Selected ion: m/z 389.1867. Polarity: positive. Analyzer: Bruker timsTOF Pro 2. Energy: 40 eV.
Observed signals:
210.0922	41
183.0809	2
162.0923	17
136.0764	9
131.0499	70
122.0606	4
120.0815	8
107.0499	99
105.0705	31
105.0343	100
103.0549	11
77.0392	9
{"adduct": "[M+H]+", "candidate_formulas": "C17H24N8OS (+0.1 ppm), C14H33N2O6PS (-0.7 ppm), C24H24N2O3 (+1.9 ppm), C21H28ClF3O (+3.5 ppm); 96 CHNOPSFCl formulas within 10 ppm", "formula": "C24H24N2O3", "rdbe": "14", "groups": "amide, phenol, benzene ring", "smiles": "CN(Cc1ccc(O)cc1)C(=O)CC(NC(=O)c1ccccc1)c1ccccc1"}
